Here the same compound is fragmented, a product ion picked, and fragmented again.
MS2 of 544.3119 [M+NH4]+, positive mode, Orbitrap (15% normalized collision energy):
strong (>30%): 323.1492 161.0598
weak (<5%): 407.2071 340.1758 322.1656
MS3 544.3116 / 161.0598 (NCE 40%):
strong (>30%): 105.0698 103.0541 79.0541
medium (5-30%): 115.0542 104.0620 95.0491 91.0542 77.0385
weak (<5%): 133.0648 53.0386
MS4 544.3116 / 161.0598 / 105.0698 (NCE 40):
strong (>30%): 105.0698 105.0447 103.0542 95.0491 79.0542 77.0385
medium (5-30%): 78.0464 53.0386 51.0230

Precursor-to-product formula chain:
C27H46NO10+, minus C17H37NO8 gives C10H9O2+, minus C2O2 gives C8H9+
Question: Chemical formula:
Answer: C27H42O10
Question: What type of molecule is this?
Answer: Carboxylic acids and derivatives / Tetracarboxylic acids and derivatives
Question: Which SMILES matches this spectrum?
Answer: CC(=O)OC1CC2C(COC(=O)CC(C)C)=COC(OC(=O)CC(C)C)C2C1(O)COC(=O)CC(C)C
